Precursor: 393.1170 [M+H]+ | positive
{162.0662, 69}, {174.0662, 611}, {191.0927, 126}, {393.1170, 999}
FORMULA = C18H15F3N4O3
FRAGMENTS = 191.0927 C9H11N4O+, 174.0662 C9H8N3O+, 162.0662 C8H8N3O+
SMILES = FC(F)(F)Oc1ccc(CC(=O)N2CCc3nc4cc[nH]n4c(=O)c3C2)cc1
INSTRUMENT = Orbitrap ID-X
COLLISION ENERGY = 20% (normalized)
